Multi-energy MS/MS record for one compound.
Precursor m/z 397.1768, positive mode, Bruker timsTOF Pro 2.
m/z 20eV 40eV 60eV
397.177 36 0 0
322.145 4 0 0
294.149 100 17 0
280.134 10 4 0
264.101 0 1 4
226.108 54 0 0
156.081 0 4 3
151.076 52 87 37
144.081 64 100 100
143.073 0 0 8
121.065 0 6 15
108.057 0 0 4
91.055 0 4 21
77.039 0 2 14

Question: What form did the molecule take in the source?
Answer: [M+H]+
Question: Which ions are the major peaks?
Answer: 226.108 C11H16NO4+; 151.076 C9H11O2+; 144.081 C10H10N+; 121.065 C8H9O+; 91.055 C7H7+; 77.039 C6H5+
Question: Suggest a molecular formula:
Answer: C22H24N2O5
Question: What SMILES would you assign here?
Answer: COc1cc(CN(CC(=O)O)C(=O)Cc2c[nH]c3cccc(C)c23)cc(OC)c1
Question: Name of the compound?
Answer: 2-{N-[(3,5-dimethoxyphenyl)methyl]-2-(4-methyl-1H-indol-3-yl)acetamido}acetic acid
